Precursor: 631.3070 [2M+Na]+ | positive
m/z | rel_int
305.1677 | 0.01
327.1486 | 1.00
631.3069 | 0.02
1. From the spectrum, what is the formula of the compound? C17H21FN2O2
2. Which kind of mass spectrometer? Bruker timsTOF Pro 2
3. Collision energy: 20 eV
4. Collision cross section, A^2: 232.7
